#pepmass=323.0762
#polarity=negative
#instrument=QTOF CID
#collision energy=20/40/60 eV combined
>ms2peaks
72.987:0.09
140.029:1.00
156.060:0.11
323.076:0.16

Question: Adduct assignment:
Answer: [M-H]-
Question: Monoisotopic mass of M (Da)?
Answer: 324.0827
Question: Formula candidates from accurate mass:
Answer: C14H11F3N4O2 (+0.2 ppm), C14H19F3OS2 (+1.6 ppm), C12H16N6OS2 (+2.4 ppm), C11H13ClN8O2 (-4.7 ppm); 76 CHNOPSFCl formulas within 10 ppm
Question: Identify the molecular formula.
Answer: C12H16N6OS2
Question: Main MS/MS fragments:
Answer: 156.060 C6H10N3S-; 140.029 C5H6N3S-
Question: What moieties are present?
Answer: urea; thiazole
Question: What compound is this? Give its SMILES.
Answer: CN(C)c1nc(CNC(=O)Nc2nnc(C3CC3)s2)cs1
Question: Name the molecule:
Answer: 1-(5-cyclopropyl-1,3,4-thiadiazol-2-yl)-3-{[2-(dimethylamino)-1,3-thiazol-4-yl]methyl}urea
